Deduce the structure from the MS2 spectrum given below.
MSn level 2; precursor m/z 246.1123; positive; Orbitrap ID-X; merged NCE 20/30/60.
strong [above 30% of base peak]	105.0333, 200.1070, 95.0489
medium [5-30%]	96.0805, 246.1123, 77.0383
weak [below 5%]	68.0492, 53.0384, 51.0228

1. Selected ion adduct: [M+H]+
2. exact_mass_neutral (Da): 245.1052
3. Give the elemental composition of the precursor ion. C14H16NO3+
4. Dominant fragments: 200.1070 C13H14NO+, 105.0333 C7H5O+, 96.0805 C6H10N+, 95.0489 C6H7O+, 77.0383 C6H5+, 68.0492 C4H6N+
5. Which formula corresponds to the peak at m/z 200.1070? C13H14NO+
6. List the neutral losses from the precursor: CH2O2 (formic acid (or H2O + CO)) to 200.1070
7. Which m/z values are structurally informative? 105.0333 = benzoyl, 77.0383 = phenyl
8. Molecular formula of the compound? C14H15NO3
9. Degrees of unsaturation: 8
10. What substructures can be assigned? carboxylic acid, amide, benzene ring, piperidine, pyrrolidine
11. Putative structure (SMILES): O=C(O)C1C2CCC(C2)N1C(=O)c1ccccc1
